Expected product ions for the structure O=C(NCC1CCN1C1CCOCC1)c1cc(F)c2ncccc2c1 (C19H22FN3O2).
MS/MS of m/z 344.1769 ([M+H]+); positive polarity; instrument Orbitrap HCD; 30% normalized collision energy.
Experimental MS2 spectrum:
# s 30-100%
70.065 [C4H8N+] / 114.091 [C6H12NO+] / 231.093 [C13H12FN2O+]
# m 5-30%
84.081 [C5H10N+] / 154.123 [C9H16NO+]
# w 0-5%
110.096 [C7H12N+]
